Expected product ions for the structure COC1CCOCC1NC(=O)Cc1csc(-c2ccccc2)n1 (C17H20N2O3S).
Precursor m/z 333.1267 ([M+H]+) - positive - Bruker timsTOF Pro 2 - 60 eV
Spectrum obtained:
>30%:
70.995, 104.050, 174.038 [C10H8NS+]
5-30%:
83.049 [C5H7O+], 147.027, 202.033 [C11H8NOS+]
<5%:
70.066 [C4H8N+], 77.039 [C6H5+], 85.065 [C5H9O+], 103.055, 130.065
